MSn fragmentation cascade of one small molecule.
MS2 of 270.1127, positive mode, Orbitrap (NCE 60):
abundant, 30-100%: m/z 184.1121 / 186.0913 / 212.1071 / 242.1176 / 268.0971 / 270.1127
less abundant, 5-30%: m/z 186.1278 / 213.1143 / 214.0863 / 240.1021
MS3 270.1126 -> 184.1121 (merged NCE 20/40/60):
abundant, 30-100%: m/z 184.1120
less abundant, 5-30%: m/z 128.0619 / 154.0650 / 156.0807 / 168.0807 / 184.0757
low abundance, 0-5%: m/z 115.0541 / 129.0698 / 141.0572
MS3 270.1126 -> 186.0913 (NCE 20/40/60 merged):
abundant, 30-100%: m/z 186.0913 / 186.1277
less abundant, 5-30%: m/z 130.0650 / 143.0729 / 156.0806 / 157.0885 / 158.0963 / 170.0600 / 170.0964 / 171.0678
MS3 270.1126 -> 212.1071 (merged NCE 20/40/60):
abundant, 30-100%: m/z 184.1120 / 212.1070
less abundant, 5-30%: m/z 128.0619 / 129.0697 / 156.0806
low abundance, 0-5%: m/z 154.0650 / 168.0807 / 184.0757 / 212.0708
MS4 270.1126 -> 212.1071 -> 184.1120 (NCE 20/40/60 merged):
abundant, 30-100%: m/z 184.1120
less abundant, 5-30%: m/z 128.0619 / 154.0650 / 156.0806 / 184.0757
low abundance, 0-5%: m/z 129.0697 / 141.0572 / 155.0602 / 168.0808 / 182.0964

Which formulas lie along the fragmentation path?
C16H16NO3+ -(C3H2O3)-> C13H14N+
C16H16NO3+ -(C4H4O2)-> C12H12NO+
C16H16NO3+ -(C2H2O2)-> C14H14NO+ -(CO)-> C13H14N+
Question: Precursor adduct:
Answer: [M+H]+
Question: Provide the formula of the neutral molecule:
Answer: C16H15NO3
Question: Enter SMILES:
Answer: O=Cc1cc2cc3c4c(c2oc1=O)CCCN4CCC3
